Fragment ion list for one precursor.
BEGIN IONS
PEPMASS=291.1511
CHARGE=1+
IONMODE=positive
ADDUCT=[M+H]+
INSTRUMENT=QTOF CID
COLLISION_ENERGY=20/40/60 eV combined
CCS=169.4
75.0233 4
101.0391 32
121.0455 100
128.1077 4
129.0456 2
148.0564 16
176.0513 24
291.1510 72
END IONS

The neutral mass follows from [M+H]+ as 291.1511 - 1.0073 = 290.1438 Da.
With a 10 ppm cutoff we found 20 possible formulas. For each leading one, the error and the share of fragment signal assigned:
C9H19FN8S +0.3 ppm, 57%
C7H21F2N6O2P +2.3 ppm, 66%
C16H19FN2O2 +2.6 ppm, 100%
C9H16F2N8O +8.0 ppm, 72%
C11H17F3N6 -9.8 ppm, 57%
Most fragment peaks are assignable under C16H19FN2O2, so it is kept (+2.6 ppm, RDBE 8).
Given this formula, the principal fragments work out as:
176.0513 C10H7FNO+, loss of C6H13NO
148.0564 C9H7FN+, loss of C7H13NO2
128.1077 C7H14NO+, loss of C9H6FNO
75.0233 C6H3+, loss of C10H17FN2O2
Hence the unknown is OCC1CCN(Cc2coc(-c3ccc(F)cc3)n2)CC1, corresponding to C16H19FN2O2.
